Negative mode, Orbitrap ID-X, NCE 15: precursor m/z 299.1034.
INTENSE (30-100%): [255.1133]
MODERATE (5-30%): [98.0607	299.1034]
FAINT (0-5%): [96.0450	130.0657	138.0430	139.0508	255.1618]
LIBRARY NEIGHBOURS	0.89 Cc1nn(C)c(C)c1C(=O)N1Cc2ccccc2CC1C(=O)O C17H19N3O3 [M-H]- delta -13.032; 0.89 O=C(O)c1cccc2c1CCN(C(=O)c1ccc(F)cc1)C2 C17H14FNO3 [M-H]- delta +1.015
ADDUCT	[M-H]-
CANDIDATE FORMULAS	C14H18F2N2OS (-0.4 ppm), C16H16N2O4 (-1.1 ppm), C8H18ClFN6O3 (-2.1 ppm), C10H17N6O3P (+2.3 ppm), C17H17FN2S (+3.4 ppm); 21 CHNOPSFCl formulas within 5 ppm
FORMULA	C16H16N2O4
FRAGMENTS	255.1133 C15H15N2O2-; 98.0607 C5H8NO-
SMILES	Cc1noc(C)c1C(=O)NC1(C(=O)O)CCc2ccccc21
